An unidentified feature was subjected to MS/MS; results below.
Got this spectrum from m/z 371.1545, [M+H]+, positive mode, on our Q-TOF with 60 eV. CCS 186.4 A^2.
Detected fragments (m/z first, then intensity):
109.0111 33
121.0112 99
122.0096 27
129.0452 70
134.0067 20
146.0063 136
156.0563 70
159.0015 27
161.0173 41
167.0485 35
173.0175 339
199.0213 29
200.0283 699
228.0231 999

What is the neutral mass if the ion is [M+H]+? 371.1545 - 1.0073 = 370.1472 Da.
90 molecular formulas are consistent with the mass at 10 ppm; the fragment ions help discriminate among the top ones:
C13H21F3N4O5 +2.2 ppm, 87%
C19H22N4O2S +2.4 ppm, 99%
C11H18N10O5 +2.9 ppm, 92%
C18H24ClFN2O3 +3.4 ppm, 85%
C19H22N4O2S is favoured by the fragmentation data (+2.4 ppm; RDBE 11).
Assigned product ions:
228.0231 C11H6N3OS+, loss of C8H17NO
200.0283 C10H6N3S+, loss of C9H17NO2
Output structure CCCC1(CO)CCN(C(=O)c2cnn3c(-c4cccs4)ccnc23)C1, formula C19H22N4O2S.
